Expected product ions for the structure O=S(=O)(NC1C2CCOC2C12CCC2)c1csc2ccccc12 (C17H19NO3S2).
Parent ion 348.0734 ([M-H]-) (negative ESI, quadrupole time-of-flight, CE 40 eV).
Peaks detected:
mz         rel_int    ion
================================
133.0117   1.000      C8H5S-
196.9739   0.221      C8H5O2S2-
211.9849   0.170      C8H6NO2S2-
348.0749   0.139      C17H18NO3S2-
214.0641   0.090
278.0309   0.087      C13H12NO2S2-
250.0009   0.080      C11H8NO2S2-
159.0277   0.069
226.0695   0.060
290.0322   0.050      C14H12NO2S2-
120.0812   0.038      C8H10N-
173.0429   0.036
CCS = 176.7
